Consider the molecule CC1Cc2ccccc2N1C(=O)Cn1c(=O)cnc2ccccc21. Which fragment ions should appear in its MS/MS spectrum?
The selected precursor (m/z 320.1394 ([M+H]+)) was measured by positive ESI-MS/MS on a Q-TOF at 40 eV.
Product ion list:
abundant (over 30%): 146.097. less abundant (5 to 30%): 117.058 118.066 130.066 131.072 132.045 132.080 147.056 159.057 174.092 320.141. low abundance (up to 5%): 91.055 129.071 144.082 146.061 187.051.
